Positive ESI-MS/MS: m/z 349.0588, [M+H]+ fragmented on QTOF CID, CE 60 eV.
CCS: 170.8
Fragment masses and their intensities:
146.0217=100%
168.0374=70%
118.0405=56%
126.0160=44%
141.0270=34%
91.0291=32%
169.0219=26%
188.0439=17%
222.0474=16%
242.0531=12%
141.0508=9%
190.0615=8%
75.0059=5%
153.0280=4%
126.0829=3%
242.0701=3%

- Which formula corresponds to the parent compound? C12H11F3N4O3S
- Output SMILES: CN1CCC(c2nc(-c3cccc(C(F)(F)F)n3)no2)S1(=O)=O
